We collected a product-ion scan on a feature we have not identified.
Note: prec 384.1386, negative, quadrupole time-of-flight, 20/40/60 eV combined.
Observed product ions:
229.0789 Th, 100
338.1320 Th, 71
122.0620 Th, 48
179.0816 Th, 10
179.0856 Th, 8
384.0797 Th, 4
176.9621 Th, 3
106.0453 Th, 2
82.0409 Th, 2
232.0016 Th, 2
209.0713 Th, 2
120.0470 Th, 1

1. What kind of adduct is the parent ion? [M+HCOO]-
2. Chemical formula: C16H19F2N3O3
3. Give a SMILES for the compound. Cc1noc(C)c1CN(C)C(=O)NCc1cccc(OC(F)F)c1
